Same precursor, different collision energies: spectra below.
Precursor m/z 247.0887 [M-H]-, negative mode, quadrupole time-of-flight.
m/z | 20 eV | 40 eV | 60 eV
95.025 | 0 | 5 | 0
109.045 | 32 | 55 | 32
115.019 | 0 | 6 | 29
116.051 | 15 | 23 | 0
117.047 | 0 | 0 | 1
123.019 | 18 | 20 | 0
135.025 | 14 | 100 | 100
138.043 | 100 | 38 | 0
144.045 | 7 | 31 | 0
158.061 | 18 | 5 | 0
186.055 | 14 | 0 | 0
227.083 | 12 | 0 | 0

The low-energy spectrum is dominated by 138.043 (C6H6N2O2-), the high-energy spectrum by 135.025 (C8H4FO-).
1. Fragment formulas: 227.083 C13H11N2O2-, 138.043 C6H6N2O2-, 135.025 C8H4FO-, 123.019 C5H3N2O2-, 116.051 C8H6N-, 115.019 C8H3O-, 109.045 C7H6F-
2. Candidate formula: C13H13FN2O2
3. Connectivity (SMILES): Cc1onc(C)c1NC(=O)Cc1ccccc1F
4. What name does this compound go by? N-(3,5-dimethyl-1,2-oxazol-4-yl)-2-(2-fluorophenyl)acetamide
